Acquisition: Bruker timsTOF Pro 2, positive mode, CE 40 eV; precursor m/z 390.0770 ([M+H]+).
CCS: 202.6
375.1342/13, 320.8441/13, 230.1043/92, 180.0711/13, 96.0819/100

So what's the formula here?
C16H20ClNO6S
What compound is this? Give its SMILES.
C1COCCC1N(CCC(=O)O)C(=O)c1cc(S(C)(=O)=O)ccc1Cl
